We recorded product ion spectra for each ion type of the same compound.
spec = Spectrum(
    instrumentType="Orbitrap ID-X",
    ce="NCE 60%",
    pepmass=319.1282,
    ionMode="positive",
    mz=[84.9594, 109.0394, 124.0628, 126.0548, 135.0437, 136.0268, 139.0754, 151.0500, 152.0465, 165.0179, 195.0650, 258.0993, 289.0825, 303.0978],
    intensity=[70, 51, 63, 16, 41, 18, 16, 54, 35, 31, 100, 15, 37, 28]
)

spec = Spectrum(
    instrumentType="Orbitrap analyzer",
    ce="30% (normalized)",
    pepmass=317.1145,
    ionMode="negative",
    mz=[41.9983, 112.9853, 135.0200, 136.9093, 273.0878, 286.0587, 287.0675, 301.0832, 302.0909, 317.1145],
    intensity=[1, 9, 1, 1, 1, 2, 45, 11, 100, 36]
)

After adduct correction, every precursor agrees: 318.1209 from 319.1282 as [M+H]+, 318.1218 from 317.1145 as [M-H]-.
Question: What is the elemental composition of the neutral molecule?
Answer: C16H18N2O5
Question: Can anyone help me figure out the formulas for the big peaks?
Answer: from the [M-H]- precursor, 302.0909 C15H14N2O5-, 301.0832 C15H13N2O5-, 287.0675 C14H11N2O5-
Question: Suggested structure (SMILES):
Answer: N(C(=O)c1cc(OC)c(OC)c(OC)c1)c1ccc(OC)nc1
Question: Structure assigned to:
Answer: 3,4,5-trimethoxy-N-(6-methoxypyridin-3-yl)benzamide
